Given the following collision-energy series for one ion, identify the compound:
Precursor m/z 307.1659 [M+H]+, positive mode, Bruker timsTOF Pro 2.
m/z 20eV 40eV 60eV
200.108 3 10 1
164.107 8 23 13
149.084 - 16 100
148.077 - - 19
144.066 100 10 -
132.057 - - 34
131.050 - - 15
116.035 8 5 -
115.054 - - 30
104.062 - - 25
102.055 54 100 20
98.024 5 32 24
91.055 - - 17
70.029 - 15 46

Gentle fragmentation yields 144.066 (C6H10NO3+) as the main ion, while stronger fragmentation makes 149.084 (C9H11NO+) the main ion.
Annotate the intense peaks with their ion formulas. 200.108 C13H14NO+, 164.107 C10H14NO+, 149.084 C9H11NO+, 148.077 C9H10NO+, 144.066 C6H10NO3+, 132.057 C9H8O+, 131.050 C9H7O+, 115.054 C9H7+. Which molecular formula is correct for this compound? C16H22N2O4. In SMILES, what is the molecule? CCOC(=O)NCCC(=O)Nc1c(OC)ccc2c1CCC2.
